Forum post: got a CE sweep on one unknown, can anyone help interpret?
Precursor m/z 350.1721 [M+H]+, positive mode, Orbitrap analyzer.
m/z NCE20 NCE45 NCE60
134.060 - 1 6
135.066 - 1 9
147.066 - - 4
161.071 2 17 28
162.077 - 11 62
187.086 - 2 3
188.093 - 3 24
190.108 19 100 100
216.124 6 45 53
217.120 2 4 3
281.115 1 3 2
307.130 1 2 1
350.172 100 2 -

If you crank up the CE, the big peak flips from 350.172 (C18H20N7O+) to 190.108 (C9H12N5+).
{"formula": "C18H19N7O", "smiles": "CCn1cnc2c(N3CCN(c4nc5ccccc5o4)CC3)ncnc21", "name": "6-[4-(1,3-benzoxazol-2-yl)piperazin-1-yl]-9-ethyl-9H-purine"}
